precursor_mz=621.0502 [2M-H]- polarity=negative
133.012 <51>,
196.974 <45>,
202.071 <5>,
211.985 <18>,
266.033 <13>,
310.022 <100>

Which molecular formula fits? C13H13NO4S2
Peak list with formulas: 310.022 C13H12NO4S2-, 211.985 C8H6NO2S2-, 196.974 C8H5O2S2-, 133.012 C8H5S-
Proposed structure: S(=O)(=O)(NC1CC(C(=O)O)C1)c1csc2ccccc12
Which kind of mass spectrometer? Bruker timsTOF Pro 2
CE: 20/40/60 eV combined
Collision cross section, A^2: 228.5
